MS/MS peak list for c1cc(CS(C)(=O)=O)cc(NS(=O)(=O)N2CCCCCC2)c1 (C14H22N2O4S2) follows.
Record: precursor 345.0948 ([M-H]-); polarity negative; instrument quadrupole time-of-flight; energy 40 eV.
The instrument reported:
strong (>30%): 266.109
medium (5-30%): 105.058 120.045 168.013 169.020 183.036 345.095
weak (<5%): 78.986
Collision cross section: 178.3
